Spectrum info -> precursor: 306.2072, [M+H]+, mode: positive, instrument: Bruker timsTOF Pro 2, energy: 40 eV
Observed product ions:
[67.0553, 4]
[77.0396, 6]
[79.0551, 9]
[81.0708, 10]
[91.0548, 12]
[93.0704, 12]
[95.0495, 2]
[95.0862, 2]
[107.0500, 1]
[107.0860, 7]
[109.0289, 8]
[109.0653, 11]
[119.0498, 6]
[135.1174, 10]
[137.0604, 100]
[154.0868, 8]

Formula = C18H27NO3
Smiles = O=C(NCC1CCC2(CCCCC2)O1)c1occc1C(C)C
